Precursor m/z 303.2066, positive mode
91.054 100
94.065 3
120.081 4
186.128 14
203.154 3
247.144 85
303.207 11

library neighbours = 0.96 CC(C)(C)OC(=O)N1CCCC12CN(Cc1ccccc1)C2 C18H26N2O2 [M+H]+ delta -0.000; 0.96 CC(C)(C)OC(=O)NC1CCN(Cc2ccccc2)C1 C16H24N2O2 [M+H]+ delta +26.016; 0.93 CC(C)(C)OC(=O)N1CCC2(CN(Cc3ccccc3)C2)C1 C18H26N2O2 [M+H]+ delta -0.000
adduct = [M+H]+
neutral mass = 302.1994
candidate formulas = C18H26N2O2 (-0.3 ppm), C8H24F2N8O2 (+1.0 ppm), C15H27FN2O3 (-4.1 ppm); 7 CHNOPSFCl formulas within 5 ppm
formula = C18H26N2O2
neutral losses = C4H8 (butene) to 247.144
diagnostic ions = 91.054 = benzyl/tropylium
groups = tertiary amine, carbamate, benzene ring, pyrrolidine
smiles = CC(C)(C)OC(=O)NC1CN(Cc2ccccc2)CC12CC2
instrument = Orbitrap ID-X
collision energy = merged NCE 20/30/60
